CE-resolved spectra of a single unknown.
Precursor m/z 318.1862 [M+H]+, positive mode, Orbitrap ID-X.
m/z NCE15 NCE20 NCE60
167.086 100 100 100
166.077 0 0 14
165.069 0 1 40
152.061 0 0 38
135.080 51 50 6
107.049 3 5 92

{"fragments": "167.086 C13H11+; 166.077 C13H10+; 165.069 C13H9+; 135.080 C9H11O+; 107.049 C7H7O+", "formula": "C22H23NO", "smiles": "CCOc1ccc(CNC(c2ccccc2)c2ccccc2)cc1"}
